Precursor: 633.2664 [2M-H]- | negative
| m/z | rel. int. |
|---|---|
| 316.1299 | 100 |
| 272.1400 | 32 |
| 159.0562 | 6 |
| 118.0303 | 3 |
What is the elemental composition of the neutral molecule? C16H19N3O4. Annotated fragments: 316.1299 C16H18N3O4-; 272.1400 C15H18N3O2-; 159.0562 C9H7N2O-. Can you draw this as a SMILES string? CCC(C)C(NC(=O)c1cc(-c2ccccc2O)[nH]n1)C(=O)O. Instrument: Bruker timsTOF Pro 2. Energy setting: 40 eV. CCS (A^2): 259.0.
